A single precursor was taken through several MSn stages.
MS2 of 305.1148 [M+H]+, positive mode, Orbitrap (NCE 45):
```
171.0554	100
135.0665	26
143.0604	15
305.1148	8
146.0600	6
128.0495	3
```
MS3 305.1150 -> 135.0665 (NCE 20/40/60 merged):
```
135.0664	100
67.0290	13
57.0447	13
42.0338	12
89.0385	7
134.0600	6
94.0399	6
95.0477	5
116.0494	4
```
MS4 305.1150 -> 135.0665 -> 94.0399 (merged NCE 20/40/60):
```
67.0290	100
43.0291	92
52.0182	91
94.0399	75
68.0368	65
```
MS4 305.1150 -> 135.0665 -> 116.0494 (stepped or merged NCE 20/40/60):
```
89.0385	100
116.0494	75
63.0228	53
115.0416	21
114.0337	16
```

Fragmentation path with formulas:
C16H13N6O+ -(C10H6N2O)-> C6H7N4+ -(C2H3N)-> C4H4N3+
formula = C16H12N6O
smiles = Cc1nnc2ccc(C(=O)Nc3cccc4ncccc34)nn12
